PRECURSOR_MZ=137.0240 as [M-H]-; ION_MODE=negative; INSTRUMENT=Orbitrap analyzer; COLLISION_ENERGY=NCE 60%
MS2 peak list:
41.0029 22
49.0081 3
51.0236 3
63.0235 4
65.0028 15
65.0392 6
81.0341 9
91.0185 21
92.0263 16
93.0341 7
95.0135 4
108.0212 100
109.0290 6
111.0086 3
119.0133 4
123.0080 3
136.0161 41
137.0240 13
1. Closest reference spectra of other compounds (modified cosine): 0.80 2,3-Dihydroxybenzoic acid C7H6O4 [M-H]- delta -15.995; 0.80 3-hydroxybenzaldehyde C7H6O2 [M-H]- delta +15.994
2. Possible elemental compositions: C5H8F2S (-1.5 ppm), C7H6O3 (-3.0 ppm)
3. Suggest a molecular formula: C7H6O3
4. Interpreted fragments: 108.0212 C6H4O2-; 93.0341 C6H5O-; 92.0263 C6H4O-; 91.0185 C6H3O-; 81.0341 C5H5O-
5. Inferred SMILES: Oc1ccc(C=O)cc1O
6. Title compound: 3,4-Dihydroxybenzaldehyde
7. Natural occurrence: Salvia miltiorrhiza, Phellinus linteus, Actaea racemosa, Vitis vinifera and 22 more
